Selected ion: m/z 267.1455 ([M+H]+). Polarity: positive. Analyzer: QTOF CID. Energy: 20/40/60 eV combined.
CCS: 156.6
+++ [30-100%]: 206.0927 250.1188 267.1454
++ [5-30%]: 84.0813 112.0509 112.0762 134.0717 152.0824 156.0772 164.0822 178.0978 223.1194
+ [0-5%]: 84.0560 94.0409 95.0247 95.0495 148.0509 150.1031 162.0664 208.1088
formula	C12H18N4O3
smiles	CC1NC(=O)CCC1Nc1cncc(OCCO)n1
